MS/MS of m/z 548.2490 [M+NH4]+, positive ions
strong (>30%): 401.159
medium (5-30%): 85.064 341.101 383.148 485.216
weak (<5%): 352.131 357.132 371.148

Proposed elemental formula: C28H34O10
Parent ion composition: C28H38NO10+
Determine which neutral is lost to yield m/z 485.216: CH5NO2
What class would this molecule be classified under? Phenylpropanoids and polyketides / Tannins
Biosynthetic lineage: Shikimates and Phenylpropanoids; Lignans
Library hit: Gomisin D
Write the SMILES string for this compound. COc1c(OC)cc2c(c1OC)-c1c3cc4c(c1OCC(C)C(C)(O)C(=O)OC2C(C)(O)C(C)C3)OCO4
MS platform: Orbitrap ID-X
Collision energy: NCE 20
